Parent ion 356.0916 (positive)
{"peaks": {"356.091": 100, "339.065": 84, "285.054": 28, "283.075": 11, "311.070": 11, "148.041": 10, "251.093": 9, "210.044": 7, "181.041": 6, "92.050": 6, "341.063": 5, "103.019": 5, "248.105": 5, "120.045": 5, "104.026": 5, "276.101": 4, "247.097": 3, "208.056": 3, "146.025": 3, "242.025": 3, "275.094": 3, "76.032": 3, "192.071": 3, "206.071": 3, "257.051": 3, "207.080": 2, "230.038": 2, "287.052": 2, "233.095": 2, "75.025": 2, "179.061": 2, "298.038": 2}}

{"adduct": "[M+H]+", "neutral_mass": "355.0836", "candidate_formulas": "C20H15F2NOS (+0.2 ppm), C17H14ClN5O2 (+2.0 ppm), C9H19Cl2N9S (-5.1 ppm), C8H17ClF3N5O5 (-7.6 ppm); 113 CHNOPSFCl formulas within 10 ppm", "formula": "C17H14ClN5O2", "smiles": "c1ccc(C(=O)Nc2ccc(-c3n[nH]c(C)n3)c(Cl)c2)cc1C(N)=O", "instrument": "Bruker timsTOF Pro 2", "collision_energy": "stepped 20/40/60 eV", "ccs": "181.9"}
